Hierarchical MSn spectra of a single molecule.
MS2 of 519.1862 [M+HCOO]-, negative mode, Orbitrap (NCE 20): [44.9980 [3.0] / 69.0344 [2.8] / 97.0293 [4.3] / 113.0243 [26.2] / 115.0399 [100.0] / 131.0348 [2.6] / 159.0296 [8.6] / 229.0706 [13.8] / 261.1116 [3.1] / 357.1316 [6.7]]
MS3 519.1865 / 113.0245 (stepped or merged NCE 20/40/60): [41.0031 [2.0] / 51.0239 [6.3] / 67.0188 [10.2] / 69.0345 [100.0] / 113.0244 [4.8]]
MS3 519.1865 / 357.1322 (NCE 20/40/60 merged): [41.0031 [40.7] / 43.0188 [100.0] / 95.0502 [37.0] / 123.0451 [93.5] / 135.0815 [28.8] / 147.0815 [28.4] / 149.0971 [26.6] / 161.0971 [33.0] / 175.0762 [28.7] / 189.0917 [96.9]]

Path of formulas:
C26H31O11-, minus C21H26O8 gives C5H5O3-
C26H31O11-, minus C6H10O5 gives C20H21O6-
Elemental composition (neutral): C25H30O9
State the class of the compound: Terpene lactones
Candidate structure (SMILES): C12CC(=O)C(C)C1C1OC(=O)C(=C)C1C(OC(=O)C(=CCO)COC(=O)C(C)=CCO)CC2=C
Predominant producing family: Asteraceae
